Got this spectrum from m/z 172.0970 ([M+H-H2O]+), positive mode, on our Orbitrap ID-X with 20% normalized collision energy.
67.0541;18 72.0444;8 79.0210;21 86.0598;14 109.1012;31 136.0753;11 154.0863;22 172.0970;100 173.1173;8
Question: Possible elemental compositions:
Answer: C8H15NO4 (+1.0 ppm)
Question: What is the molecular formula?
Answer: C8H15NO4
Question: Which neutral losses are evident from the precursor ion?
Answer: H2O (water) to 154.0863, H4O2 (two waters) to 136.0753
Question: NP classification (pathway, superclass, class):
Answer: Alkaloids; Lysine alkaloids
Question: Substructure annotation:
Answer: alcohol, tertiary amine, piperidine, pyrrolidine
Question: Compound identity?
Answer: castanospermine
Question: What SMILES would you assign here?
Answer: OC1CN2CCC(O)C2C(O)C1O
Question: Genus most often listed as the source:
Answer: Castanospermum
